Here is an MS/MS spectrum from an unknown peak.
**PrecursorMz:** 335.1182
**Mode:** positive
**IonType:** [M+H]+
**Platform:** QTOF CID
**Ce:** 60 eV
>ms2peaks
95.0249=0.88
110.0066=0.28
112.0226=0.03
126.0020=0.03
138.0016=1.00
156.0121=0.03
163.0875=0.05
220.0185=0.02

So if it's [M+H]+, the molecule itself is 335.1182 - 1.0073 = 334.1109 Da.
Of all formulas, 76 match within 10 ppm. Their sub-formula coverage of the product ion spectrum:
C12H19FN4O4S -0.5 ppm, 100%
C10H13F3N8O2 -1.3 ppm, 100%
C15H18N4O3S +2.9 ppm, 100%
C11H18N4O8 -4.6 ppm, 100%
The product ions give C15H18N4O3S and C11H18N4O8 the same support; formula: C15H18N4O3S (+2.9 ppm, RDBE 9).
Fragments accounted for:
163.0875 C9H11N2O+, loss of C6H8N2O2S
138.0016 C6H4NOS+, loss of C9H15N3O2
112.0226 C5H6NS+, loss of C10H13N3O3
110.0066 C5H4NS+, loss of C10H15N3O3
95.0249 C4H3N2O+, loss of C11H16N2O2S
These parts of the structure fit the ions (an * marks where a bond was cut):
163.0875 *C(=O)c1ccn(C2CCCC2)n1
138.0016 *CCc1nc(C(*)=O)cs1
112.0226 *CCc1nc(*)cs1
110.0066 *CCc1nc(*)cs1
All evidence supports C15H18N4O3S with the connectivity N(CCc1nc(C(=O)O)cs1)C(=O)c1ccn(C2CCCC2)n1.
